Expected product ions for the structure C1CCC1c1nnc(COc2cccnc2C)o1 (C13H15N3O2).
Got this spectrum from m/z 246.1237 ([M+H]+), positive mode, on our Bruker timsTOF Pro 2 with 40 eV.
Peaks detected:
{80.050, 0.24} <C5H6N+>
{81.057, 0.11} <C5H7N+>
{94.065, 0.04} <C6H8N+>
{109.053, 0.61} <C6H7NO+>
{110.059, 1.00} <C6H8NO+>
{111.054, 0.02} <C5H7N2O+>
{120.045, 0.04} <C7H6NO+>
{122.061, 0.12} <C7H8NO+>
{147.056, 0.04}
{148.063, 0.02}
{150.055, 0.03}
{218.093, 0.04} <C11H12N3O2+>
CCS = 162.4
